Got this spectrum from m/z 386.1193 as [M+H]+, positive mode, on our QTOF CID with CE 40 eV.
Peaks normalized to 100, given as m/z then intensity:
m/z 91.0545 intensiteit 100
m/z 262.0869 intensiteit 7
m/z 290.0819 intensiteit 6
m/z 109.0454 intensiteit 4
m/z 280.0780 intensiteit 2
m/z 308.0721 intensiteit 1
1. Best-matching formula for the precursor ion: C24H17FNO3+
2. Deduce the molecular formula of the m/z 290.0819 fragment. C18H12NO3+
3. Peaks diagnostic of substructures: 109.0454 = fluorobenzyl, 91.0545 = benzyl/tropylium
4. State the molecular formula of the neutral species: C24H16FNO3
5. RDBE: 17
6. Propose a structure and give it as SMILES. O=C1c2oc3ccccc3c(=O)c2C(c2ccc(F)cc2)N1Cc1ccccc1
